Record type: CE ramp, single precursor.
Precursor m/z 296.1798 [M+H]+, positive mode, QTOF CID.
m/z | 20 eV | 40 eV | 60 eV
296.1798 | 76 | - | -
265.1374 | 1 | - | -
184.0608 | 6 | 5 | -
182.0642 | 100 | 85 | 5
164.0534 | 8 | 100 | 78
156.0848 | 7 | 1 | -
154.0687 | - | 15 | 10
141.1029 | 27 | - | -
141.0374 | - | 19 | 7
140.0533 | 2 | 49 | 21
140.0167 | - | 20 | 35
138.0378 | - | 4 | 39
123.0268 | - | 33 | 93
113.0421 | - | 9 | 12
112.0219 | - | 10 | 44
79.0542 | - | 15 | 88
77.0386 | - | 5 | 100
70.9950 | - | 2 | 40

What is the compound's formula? C15H25N3OS
Molecular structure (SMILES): CNCC1CCN(C(=O)c2sc(C)nc2CC(C)C)C1
